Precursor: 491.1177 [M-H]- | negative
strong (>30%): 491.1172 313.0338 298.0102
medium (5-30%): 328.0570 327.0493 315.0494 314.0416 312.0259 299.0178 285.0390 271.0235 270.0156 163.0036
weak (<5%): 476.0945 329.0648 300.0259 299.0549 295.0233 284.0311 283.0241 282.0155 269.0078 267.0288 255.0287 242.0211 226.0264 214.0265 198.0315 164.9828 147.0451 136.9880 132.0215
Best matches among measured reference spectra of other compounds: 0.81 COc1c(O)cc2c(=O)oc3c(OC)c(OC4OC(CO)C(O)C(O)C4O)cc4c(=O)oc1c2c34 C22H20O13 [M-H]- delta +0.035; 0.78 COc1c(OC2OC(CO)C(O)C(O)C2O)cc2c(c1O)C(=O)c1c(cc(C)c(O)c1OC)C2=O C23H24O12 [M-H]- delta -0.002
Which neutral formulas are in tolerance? C14H21ClF4N8O5 (-2.0 ppm), C21H22F5N2O4P (+2.5 ppm), C18H21ClF4N8S (+3.1 ppm), C23H24O12 (-3.7 ppm), C25H30Cl2N2S2 (+4.5 ppm); 234 CHNOPSFCl formulas within 5 ppm
Anyone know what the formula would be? C23H24O12
Any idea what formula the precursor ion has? C23H23O12-
What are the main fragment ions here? 313.0338 C16H9O7-; 285.0390 C15H9O6-; 270.0156 C14H6O6-
Calc. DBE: 12
How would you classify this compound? Flavonoid glycosides
What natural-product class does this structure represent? Shikimates and Phenylpropanoids; Flavonoids
Proper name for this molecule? jaceoside
Molecular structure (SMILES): COc1cc(-c2cc(=O)c3c(O)c(OC)c(OC4OC(CO)C(O)C(O)C4O)cc3o2)ccc1O
MS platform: Orbitrap ID-X
CE: stepped or merged NCE 20/45/60
